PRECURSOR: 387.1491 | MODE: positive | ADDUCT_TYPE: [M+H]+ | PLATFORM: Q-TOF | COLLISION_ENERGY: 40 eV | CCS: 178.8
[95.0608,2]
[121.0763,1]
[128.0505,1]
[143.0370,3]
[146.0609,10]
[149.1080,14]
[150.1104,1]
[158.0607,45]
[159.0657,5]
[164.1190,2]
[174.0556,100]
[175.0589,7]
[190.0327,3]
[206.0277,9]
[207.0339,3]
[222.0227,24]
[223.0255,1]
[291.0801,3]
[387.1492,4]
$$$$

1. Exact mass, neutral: 386.1413
2. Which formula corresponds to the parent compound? C19H22N4O3S
3. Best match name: 5-methoxy-8-{[2-(1-methyl-1H-pyrazol-5-yl)piperidin-1-yl]sulfonyl}quinoline
4. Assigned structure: COc1ccc(S(=O)(=O)N2CCCCC2c2ccnn2C)c2ncccc12
